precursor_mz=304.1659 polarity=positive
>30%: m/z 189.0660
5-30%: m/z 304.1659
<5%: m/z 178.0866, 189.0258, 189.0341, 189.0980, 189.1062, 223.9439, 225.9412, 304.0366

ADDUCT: [M+H]+
NEUTRAL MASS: 303.1583
CANDIDATE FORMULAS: C16H21N3O3 (+1.1 ppm), C12H25F3NO2P (+3.7 ppm), C14H26NO4P (-4.4 ppm), C10H22N7O2P (+4.5 ppm), C15H26ClNO3 (-4.9 ppm); 12 CHNOPSFCl formulas within 5 ppm
FORMULA: C16H21N3O3
FRAGMENTS: 189.0660 C10H9N2O2+
RDBE: 8
SMILES: CC1CCOCCN1C(=O)c1ccc(N2CCNC2=O)cc1
INSTRUMENT: Orbitrap ID-X
COLLISION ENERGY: 15% (normalized)
